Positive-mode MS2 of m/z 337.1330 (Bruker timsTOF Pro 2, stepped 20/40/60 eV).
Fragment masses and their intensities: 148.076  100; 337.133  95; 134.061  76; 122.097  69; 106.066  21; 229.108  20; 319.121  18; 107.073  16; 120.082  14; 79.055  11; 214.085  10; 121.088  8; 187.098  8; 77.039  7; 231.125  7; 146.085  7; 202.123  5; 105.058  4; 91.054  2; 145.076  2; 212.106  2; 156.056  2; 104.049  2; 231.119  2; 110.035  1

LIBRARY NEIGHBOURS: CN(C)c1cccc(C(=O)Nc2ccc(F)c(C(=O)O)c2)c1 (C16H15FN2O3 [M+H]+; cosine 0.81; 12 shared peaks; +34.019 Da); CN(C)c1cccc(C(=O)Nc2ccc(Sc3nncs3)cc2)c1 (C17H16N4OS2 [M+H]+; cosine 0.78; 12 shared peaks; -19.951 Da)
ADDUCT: [M+H]+
CANDIDATE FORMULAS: C15H20N4O3S (+0.3 ppm), C13H14F2N8O (-0.4 ppm), C18H16F4N2 (+2.3 ppm); 63 CHNOPSFCl formulas within 10 ppm
FORMULA: C15H20N4O3S
FRAGMENTS: 319.121 C15H19N4O2S+, 229.108 C12H13N4O+, 148.076 C9H10NO+, 134.061 C8H8NO+, 122.097 C8H12N+, 120.082 C8H10N+, 107.073 C7H9N+, 106.066 C7H8N+
RDBE: 8
SMILES: CN(C)c1ccc(C(=O)Nc2ccn(CCS(C)(=O)=O)n2)cc1
